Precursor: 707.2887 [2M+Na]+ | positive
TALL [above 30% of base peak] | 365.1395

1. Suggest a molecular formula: C18H19FN4O2
2. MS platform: Bruker timsTOF Pro 2
3. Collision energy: 20 eV
4. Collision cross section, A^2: 244.7
